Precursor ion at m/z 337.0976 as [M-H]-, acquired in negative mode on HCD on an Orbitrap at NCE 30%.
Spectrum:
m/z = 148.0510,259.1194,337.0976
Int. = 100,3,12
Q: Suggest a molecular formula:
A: C14H18N4O4S
Q: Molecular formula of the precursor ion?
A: C14H17N4O4S-
Q: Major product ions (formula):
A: 259.1194 C13H15N4O2-; 148.0510 C7H6N3O-
Q: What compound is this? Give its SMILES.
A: Cc1ccc(-c2noc(C3CCN(S(C)(=O)=O)CC3)n2)c(=O)[nH]1
